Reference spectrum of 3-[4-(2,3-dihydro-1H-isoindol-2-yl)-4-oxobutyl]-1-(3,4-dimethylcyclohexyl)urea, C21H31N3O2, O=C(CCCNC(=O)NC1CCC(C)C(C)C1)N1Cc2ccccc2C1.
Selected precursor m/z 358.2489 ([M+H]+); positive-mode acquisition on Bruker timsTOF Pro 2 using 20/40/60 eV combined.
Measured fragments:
masses: [188.108, 146.061, 231.113, 120.082, 128.144, 205.134, 91.055, 118.066, 119.050, 358.249, 111.118, 69.070]
heights: [999, 600, 551, 266, 262, 249, 92, 84, 72, 50, 38, 33]
CCS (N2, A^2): 200.3
